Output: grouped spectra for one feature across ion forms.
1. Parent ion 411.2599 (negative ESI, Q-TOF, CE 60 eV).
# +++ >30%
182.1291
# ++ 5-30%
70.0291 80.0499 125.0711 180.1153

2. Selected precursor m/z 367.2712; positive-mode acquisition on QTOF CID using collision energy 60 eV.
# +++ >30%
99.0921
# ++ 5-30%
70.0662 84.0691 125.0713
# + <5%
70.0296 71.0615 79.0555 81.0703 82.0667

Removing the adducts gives 366.2617 from 411.2599 as [M+HCOO]-, 366.2639 from 367.2712 as [M+H]+.
FORMULA	C19H34N4O3
FRAGMENTS	from the [M+HCOO]- precursor, 182.1291 C9H16N3O-, 180.1153 C9H14N3O-, 125.0711 C6H9N2O-, 80.0499 C5H6N-, 70.0291 C3H4NO-
NAME	4-[(cyclopropylcarbamoyl)methyl]-N-[2-(2-methylpropyl)oxan-3-yl]piperazine-1-carboxamide
SMILES	CC(C)CC1OCCCC1NC(=O)N1CCN(CC(=O)NC2CC2)CC1
